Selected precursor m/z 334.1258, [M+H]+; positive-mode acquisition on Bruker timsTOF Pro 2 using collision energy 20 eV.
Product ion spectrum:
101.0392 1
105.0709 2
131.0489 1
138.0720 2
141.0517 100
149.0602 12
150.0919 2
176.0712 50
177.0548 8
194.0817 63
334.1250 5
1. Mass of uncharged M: 333.1176
2. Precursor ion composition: C18H18F2NO3+
3. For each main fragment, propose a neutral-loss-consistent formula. 194.0817 C10H12NO3+; 149.0602 C9H9O2+; 141.0517 C8H7F2+
4. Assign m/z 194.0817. C10H12NO3+
5. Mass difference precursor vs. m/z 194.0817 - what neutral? C8H6F2
6. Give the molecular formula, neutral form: C18H17F2NO3
7. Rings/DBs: 10
8. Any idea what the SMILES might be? CC(NC(=O)CCc1ccc(C(=O)O)cc1)c1ccc(F)c(F)c1
